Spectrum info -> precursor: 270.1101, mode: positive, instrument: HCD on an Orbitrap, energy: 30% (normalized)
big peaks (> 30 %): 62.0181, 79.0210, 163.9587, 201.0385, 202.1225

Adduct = [M+Na]+
Neutral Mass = 247.1208
Precursor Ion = C14H17NNaO3+
Formula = C14H17NO3
Rdbe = 7
Smiles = Cc1cc(C)c(N2CC(C(=O)O)CC2=O)c(C)c1
